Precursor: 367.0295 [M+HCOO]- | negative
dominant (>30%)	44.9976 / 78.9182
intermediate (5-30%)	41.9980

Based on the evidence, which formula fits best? C14H15BrN2O2
Report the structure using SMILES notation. Cn1cccc1C(O)CNC(=O)c1ccccc1Br
Instrument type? Orbitrap ID-X
Energy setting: NCE 60
